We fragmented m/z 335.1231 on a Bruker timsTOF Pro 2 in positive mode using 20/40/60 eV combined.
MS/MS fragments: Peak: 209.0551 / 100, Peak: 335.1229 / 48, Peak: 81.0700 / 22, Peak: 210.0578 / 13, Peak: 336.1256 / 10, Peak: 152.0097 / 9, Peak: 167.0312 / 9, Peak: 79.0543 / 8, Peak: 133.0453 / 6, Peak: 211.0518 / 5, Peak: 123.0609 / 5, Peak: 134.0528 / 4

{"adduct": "[M+H]+", "formula": "C17H19FN2O2S", "smiles": "Cc1sc(NC(=O)C2CCC(O)CC2)nc1-c1ccc(F)cc1"}
